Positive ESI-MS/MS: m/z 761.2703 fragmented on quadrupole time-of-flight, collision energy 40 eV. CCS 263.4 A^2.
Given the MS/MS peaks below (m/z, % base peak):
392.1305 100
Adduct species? [2M+Na]+
How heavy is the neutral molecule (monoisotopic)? 369.1413
What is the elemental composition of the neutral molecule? C16H18F3N5O2
Fragment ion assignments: 392.1305 C16H18F3N5NaO2+
